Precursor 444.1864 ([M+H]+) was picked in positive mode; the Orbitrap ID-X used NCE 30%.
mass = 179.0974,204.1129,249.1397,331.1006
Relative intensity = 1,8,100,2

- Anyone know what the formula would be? C22H26FN5O2S
- Identify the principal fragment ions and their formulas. 249.1397 C14H18FN2O+
- Present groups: amide, aniline nitrogen, thioether, benzene ring, piperazine, aryl fluoride
- Best-matching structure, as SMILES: Fc1ccccc1N1CCN(C(=O)CCCSc2ccc(NC(=O)C3CC3)nn2)CC1
